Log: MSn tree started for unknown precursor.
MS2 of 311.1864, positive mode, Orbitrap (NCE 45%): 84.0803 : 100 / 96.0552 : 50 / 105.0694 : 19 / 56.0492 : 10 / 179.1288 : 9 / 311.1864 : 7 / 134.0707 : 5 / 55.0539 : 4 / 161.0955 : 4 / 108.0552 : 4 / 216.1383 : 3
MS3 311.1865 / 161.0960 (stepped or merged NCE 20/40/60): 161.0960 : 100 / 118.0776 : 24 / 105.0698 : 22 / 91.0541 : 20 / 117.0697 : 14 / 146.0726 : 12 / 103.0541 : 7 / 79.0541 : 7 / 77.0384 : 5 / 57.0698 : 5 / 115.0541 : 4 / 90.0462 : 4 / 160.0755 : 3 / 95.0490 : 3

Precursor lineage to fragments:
C18H23N4O+, minus C7H10N4 gives C11H13O+
1. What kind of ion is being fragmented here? [M+H]+
2. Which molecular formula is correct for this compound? C18H22N4O
3. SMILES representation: O=C(CCc1ccccc1)N1CCC(Nc2ccncn2)CC1
